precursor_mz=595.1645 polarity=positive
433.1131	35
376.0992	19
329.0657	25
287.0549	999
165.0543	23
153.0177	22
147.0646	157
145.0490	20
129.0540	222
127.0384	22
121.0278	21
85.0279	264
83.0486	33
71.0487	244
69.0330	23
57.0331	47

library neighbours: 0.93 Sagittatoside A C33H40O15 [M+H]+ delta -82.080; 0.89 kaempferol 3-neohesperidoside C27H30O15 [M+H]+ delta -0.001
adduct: [M+H]+
formula: C27H30O15
fragments: 287.0549 C15H11O6+, 147.0646 C6H11O4+, 129.0540 C6H9O3+, 85.0279 C4H5O2+, 71.0487 C4H7O+
class: Phenylpropanoids and polyketides / Flavonoids
np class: Shikimates and Phenylpropanoids; Flavonoids
smiles: CC1OC(Oc2c(-c3ccc(O)cc3)oc3cc(O)cc(O)c3c2=O)C(OC2OC(CO)C(O)C(O)C2O)C(O)C1O
name: Kaempferol-3-O-glucosyl(1-2)rhamnoside
instrument: Orbitrap ID-X
collision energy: merged NCE 15/20/60
